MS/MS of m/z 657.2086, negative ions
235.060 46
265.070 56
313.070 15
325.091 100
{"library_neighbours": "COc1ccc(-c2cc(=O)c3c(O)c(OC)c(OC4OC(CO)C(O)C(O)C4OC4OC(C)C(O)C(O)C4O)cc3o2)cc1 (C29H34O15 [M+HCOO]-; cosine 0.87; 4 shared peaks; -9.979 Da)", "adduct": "[M+Cl]-", "formula": "C34H38O11", "class": "Diarylheptanoids / Linear diarylheptanoids", "smiles": "O=C(CCc1ccc(O)cc1)CC(CCc1ccc(O)cc1)OC1OC(COC(=O)C=Cc2ccc(O)cc2)C(O)C(O)C1O", "instrument": "Orbitrap ID-X", "collision_energy": "NCE 20"}
